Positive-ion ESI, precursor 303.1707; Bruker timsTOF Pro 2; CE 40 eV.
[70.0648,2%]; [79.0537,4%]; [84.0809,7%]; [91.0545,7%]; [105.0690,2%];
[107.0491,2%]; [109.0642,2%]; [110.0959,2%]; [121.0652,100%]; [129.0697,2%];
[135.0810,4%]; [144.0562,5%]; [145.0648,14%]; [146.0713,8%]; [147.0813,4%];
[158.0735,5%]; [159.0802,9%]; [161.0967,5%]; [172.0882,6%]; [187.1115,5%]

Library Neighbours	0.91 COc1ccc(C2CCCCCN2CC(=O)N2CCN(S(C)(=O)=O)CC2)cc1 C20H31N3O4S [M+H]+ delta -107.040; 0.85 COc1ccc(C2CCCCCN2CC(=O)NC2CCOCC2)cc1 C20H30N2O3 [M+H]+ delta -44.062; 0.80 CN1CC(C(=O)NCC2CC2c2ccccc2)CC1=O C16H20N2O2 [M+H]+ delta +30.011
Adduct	[M+H-NH3]+
Formula	C17H25N3O3
Fragments	187.1115 C13H15O+; 172.0882 C12H12O+; 159.0802 C11H11O+; 146.0713 C10H10O+; 145.0648 C10H9O+; 121.0652 C8H9O+; 91.0545 C7H7+; 84.0809 C5H10N+
Diagnostic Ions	91.0545 = benzyl/tropylium
Smiles	COc1ccc(C2CCCCCN2CCC(=O)NC(N)=O)cc1
